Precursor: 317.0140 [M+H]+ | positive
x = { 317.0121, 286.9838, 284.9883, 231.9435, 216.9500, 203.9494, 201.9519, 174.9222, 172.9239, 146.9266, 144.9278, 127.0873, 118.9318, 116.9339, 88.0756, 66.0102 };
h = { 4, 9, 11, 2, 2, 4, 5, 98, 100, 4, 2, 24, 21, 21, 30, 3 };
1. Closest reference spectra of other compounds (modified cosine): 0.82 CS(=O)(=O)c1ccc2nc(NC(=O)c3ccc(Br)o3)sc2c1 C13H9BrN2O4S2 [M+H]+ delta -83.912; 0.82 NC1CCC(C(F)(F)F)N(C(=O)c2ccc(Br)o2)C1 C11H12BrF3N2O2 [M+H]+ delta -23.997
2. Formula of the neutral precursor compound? C11H13BrN2O4
3. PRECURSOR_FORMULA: C11H14BrN2O4+
4. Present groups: amide; lactam; methoxy; furan; aryl bromide
5. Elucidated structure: COCCN1CN(C(=O)c2ccc(Br)o2)CC1=O
6. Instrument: Bruker timsTOF Pro 2
7. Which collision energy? stepped 20/40/60 eV
8. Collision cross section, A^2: 162.2
